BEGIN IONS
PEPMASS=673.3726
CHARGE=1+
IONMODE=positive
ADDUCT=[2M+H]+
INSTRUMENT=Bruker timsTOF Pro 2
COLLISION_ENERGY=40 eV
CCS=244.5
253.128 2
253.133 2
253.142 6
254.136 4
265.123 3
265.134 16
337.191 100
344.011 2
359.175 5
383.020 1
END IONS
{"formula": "C21H24N2O2", "fragments": "337.191 C21H25N2O2+; 265.134 C17H17N2O+", "groups": "amide, aniline nitrogen, benzene ring", "smiles": "O=C(Cc1ccccc1)N1CCc2ccc(NC3CCOCC3)cc21"}
